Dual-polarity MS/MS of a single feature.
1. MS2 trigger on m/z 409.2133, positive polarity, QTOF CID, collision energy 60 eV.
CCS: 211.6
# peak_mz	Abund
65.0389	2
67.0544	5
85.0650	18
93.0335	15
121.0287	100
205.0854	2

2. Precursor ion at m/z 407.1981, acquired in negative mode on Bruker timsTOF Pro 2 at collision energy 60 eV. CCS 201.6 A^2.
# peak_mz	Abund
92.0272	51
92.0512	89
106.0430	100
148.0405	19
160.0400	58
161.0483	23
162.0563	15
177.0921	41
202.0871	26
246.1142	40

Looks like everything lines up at 408.2060 from 409.2133 as [M+H]+; 408.2054 from 407.1981 as [M-H]- neutral.
Formula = C24H28N2O4
Fragments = from the [M-H]- precursor, 177.0921 C11H13O2-; 160.0400 C9H6NO2-; 106.0430 C7H6O-; 92.0512 C6H6N-; 92.0272 C6H4O-
Smiles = C1(C(=O)Nc2ccccc2)CCN(C(=O)c2ccc(OCC3CCCO3)cc2)CC1
